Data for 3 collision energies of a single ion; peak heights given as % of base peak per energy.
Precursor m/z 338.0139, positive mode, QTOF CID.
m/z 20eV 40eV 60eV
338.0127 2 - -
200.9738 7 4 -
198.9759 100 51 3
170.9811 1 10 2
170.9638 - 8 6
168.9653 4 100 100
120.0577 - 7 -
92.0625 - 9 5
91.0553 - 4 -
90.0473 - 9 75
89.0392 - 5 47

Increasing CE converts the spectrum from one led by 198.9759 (C8H8BrO+) to one led by 168.9653 (C7H6Br+).
1. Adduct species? [M+H]+
2. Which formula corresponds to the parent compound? C13H12BrN3O3
3. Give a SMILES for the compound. COc1ccc(Br)cc1Cn1nc(C(N)=O)ccc1=O
